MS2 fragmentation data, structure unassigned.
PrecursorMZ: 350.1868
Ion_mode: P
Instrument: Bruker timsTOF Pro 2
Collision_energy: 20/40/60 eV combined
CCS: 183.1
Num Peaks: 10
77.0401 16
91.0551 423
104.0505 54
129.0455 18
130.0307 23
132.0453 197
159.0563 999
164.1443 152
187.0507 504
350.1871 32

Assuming [M+H]+, subtracting the adduct gives 350.1868 - 1.0073 = 349.1795 Da for the neutral.
Taking C21H23N3O2 from the 39 candidates at 10 ppm (+1.4 ppm error, RDBE 12).
Going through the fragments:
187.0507 C10H7N2O2+, loss of C11H17N
164.1443 C11H18N+, loss of C10H6N2O2
159.0563 C9H7N2O+, loss of C12H17NO
132.0453 C8H6NO+, loss of C13H18N2O
91.0551 C7H7+, loss of C14H17N3O2; benzyl/tropylium
Putative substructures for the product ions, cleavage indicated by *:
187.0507 *C(=O)Cn1ncc2ccccc2c1=O
164.1443 *N(Cc1ccccc1)C(C)CC
159.0563 *Cn1ncc2ccccc2c1=O
132.0453 *C(=O)N(*)Cc1ccccc1
Identified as c1cccc(CN(C(=O)Cn2ncc3ccccc3c2=O)C(C)CC)c1 (molecular formula C21H23N3O2).
